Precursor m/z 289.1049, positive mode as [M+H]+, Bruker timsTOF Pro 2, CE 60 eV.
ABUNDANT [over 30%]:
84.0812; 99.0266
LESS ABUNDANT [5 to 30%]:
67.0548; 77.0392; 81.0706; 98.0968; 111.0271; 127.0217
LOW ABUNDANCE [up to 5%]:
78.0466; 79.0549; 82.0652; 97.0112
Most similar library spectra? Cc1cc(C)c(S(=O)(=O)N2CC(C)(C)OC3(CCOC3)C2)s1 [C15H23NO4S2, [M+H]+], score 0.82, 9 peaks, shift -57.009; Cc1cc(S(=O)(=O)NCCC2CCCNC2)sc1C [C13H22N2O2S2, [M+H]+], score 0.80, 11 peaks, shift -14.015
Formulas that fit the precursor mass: C9H21FN2O3S2 (-0.5 ppm), C12H20N2O2S2 (+3.5 ppm), C7H18FN4O5P (-7.8 ppm), C20H13FO (+9.0 ppm), C13H21O3PS (+9.4 ppm); 42 CHNOPSFCl formulas within 10 ppm
Which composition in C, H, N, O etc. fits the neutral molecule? C12H20N2O2S2
Identify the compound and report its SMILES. N(CC1CCCCN1)S(=O)(=O)c1cc(C)c(C)s1
